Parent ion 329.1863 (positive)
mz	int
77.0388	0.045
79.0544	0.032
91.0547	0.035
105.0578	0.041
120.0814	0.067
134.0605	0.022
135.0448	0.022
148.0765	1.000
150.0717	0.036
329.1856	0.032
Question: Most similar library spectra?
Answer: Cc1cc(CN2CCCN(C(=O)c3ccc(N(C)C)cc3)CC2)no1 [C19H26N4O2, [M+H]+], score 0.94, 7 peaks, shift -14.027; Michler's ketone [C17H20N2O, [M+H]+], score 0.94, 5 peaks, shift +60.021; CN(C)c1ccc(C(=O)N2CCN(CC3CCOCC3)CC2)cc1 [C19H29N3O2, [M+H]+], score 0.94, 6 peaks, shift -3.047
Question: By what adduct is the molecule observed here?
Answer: [M+H]+
Question: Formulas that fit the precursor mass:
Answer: C19H24N2O3 (+1.0 ppm), C13H30Cl2N4O (-2.0 ppm), C14H30FO5P (-7.5 ppm); 37 CHNOPSFCl formulas within 10 ppm
Question: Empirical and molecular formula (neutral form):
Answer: C19H24N2O3
Question: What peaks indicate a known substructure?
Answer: 91.0547 = benzyl/tropylium; 77.0388 = phenyl
Question: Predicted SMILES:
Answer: COc1ccc(OC)c(CCNC(=O)c2ccc(N(C)C)cc2)c1
Question: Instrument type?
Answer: Bruker timsTOF Pro 2
Question: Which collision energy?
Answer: stepped 20/40/60 eV
Question: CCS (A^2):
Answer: 182.6
